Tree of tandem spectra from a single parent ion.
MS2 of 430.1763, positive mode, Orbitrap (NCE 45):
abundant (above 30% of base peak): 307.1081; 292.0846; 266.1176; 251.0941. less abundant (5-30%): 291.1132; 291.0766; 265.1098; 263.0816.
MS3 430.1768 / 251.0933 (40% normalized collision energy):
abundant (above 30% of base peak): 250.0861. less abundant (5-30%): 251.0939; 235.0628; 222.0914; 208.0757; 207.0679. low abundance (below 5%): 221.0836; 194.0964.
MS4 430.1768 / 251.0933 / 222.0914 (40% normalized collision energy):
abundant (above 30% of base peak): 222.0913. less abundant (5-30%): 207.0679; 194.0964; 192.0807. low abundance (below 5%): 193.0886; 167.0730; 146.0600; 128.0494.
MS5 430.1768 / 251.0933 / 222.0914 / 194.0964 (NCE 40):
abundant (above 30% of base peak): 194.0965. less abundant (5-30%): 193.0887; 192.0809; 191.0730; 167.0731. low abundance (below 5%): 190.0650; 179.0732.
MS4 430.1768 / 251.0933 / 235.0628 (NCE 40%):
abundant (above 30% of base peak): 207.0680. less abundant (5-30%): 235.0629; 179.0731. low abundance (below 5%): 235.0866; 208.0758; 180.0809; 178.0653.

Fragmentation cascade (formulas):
C25H24N3O4+, minus C9H11N2O2 gives C16H13NO2+, minus CHO gives C15H12NO+, minus CO gives C14H12N+
C25H24N3O4+, minus C9H11N2O2 gives C16H13NO2+, minus CH4 gives C15H9NO2+
Question: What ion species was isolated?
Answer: [M+H]+
Question: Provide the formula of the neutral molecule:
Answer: C25H23N3O4
Question: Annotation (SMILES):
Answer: COc1ccc(-c2cc(C(=O)NN=C(C)c3ccc(C)o3)c3ccccc3n2)c(OC)c1
